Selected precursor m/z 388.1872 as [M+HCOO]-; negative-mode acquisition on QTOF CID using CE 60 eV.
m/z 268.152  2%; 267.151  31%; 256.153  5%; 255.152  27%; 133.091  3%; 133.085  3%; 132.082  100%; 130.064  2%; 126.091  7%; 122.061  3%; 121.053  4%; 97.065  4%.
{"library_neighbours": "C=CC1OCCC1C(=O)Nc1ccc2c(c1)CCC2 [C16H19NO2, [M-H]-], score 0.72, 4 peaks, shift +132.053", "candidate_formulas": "C19H25N3O3 (-1.7 ppm), C19H28ClF2N (+3.4 ppm), C10H21F4N9 (+9.9 ppm); 40 CHNOPSFCl formulas within 10 ppm", "formula": "C19H25N3O3", "fragments": "267.151 C17H19N2O-; 255.152 C16H19N2O-; 132.082 C9H10N-", "rdbe": "9", "groups": "amide; pyridine; pyrrolidine", "smiles": "CNC(=O)C12CCOCC1CN(C(=O)c1ccc(C3CC3)nc1C)C2"}
